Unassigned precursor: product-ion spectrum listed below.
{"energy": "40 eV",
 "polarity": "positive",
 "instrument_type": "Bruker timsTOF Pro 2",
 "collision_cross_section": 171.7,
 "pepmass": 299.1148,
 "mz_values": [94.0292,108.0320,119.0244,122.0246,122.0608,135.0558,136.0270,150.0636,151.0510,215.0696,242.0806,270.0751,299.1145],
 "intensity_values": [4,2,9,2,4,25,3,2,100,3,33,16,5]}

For [M+H]+ the neutral molecule weighs 299.1148 - 1.0073 = 298.1075.
Neutral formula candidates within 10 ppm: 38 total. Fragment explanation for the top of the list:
C13H19N2O4P -2.4 ppm, 99%
C15H14N4O3 +3.1 ppm, 99%
C10H15ClN8O +6.0 ppm, 99%
C9H15N8O2P +6.6 ppm, 99%
Parsimony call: C15H14N4O3 (+3.1 ppm, RDBE 11) beats C13H19N2O4P, which covers the fragments equally but needs more heteroatom kinds.
Fragment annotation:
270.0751 C13H10N4O3+, loss of C2H5
122.0608 C7H8NO+, loss of C8H7N3O2
94.0292 C5H4NO+, loss of C10H11N3O2
Cleaved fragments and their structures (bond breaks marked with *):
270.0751 *Oc1cccnc1-c1nc(-c2ccnc(OC)c2)no1
122.0608 *c1ncccc1OCC
Formula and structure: C15H14N4O3; c1ccc(OCC)c(-c2nc(-c3ccnc(OC)c3)no2)n1
